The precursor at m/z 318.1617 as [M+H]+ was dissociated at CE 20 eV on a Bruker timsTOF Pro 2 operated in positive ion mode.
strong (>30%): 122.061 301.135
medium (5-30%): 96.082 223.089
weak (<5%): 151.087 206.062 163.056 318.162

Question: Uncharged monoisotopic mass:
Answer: 317.1540
Question: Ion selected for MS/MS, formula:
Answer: C17H21FN3O2+
Question: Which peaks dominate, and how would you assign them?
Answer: 301.135 C17H18FN2O2+, 223.089 C11H12FN2O2+, 206.062 C11H9FNO2+, 96.082 C6H10N+
Question: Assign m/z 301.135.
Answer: C17H18FN2O2+
Question: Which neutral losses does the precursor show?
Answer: H3N (ammonia) to 301.135
Question: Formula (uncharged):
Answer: C17H20FN3O2
Question: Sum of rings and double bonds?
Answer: 9
Question: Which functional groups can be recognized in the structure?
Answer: amide; benzene ring; aryl fluoride
Question: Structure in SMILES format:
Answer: Cc1ccc(C(=O)NCC(Cc2ccc(F)cc2)C(N)=O)n1C
